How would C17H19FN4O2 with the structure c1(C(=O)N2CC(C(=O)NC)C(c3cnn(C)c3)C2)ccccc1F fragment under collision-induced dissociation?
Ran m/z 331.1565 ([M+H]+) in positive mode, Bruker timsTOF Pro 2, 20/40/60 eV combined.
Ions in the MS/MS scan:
strong (>30%): 123.025 [C7H4FO+] 331.157 [C17H20FN4O2+] 95.029 [C6H4F+]
medium (5-30%): 191.130 300.115 [C16H15FN3O2+] 75.023 [C6H3+]
weak (<5%): 246.104 [C13H13FN3O+] 133.076 [C8H9N2+] 74.015 95.060 [C5H7N2+] 180.114 192.114 149.072
Collision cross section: 176.4
